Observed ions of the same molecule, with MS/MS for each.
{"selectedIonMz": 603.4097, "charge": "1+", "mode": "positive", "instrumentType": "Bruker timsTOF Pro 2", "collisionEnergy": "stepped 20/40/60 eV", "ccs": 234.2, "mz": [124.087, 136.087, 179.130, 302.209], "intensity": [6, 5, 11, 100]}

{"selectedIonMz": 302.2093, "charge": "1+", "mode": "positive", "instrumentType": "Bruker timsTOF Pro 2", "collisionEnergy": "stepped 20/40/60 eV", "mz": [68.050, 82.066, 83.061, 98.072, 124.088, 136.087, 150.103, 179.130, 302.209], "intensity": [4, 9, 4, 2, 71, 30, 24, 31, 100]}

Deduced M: 301.2012 from 603.4097 as [2M+H]+; 301.2020 from 302.2093 as [M+H]+.
1. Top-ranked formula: C15H23N7
2. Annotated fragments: from the [2M+H]+ precursor, 302.209 C15H24N7+; 179.130 C9H15N4+; 136.087 C7H10N3+; 124.087 C6H10N3+
3. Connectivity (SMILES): CCc1nc2n(n1)CC(NCc1nnc(C3CC3)n1C)CC2
